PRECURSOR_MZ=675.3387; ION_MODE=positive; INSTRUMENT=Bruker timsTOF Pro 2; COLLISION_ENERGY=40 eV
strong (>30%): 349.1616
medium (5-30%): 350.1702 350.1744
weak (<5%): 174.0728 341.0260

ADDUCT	[2M+Na]+
NEUTRAL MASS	326.1743
FORMULA	C18H22N4O2
PRECURSOR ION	C36H44N8NaO4+
